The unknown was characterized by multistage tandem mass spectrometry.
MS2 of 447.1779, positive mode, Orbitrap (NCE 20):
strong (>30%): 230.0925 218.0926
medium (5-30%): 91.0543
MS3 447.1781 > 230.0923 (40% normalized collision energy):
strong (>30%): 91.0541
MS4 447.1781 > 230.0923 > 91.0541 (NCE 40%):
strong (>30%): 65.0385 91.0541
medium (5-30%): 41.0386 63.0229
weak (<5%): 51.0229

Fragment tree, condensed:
C23H23N6O4+ -(C11H11N3O2)-> C12H12N3O2+ -(C5H5N3O2)-> C7H7+
Adduct	[M+H]+
Formula	C23H22N6O4
Smiles	Nc1c(Cc2c(N)n(Cc3ccccc3)c(=O)[nH]c2=O)c(=O)[nH]c(=O)n1Cc1ccccc1
